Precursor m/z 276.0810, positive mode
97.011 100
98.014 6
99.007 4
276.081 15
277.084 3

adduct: [M+H]+
neutral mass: 275.0728
formula: C13H13N3O2S
smiles: Cc1cc(-c2nnc(NCc3ccsc3)o2)c(C)o1
instrument: Bruker timsTOF Pro 2
collision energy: 20 eV
ccs: 164.4
